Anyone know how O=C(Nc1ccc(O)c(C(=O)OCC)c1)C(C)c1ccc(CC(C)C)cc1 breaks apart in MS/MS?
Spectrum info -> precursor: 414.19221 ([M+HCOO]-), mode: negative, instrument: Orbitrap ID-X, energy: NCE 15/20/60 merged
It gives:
intense (30-100%): 368.18507 [C22H26NO4-]
moderate (5-30%): 322.14352 [C20H20NO3-]	296.16339 [C19H22NO2-]	134.02354 [C7H4NO2-]	133.01581 [C7H3NO2-]	107.03674 [C6H5NO-]	106.02879 [C6H4NO-]	44.99756 [CHO2-]
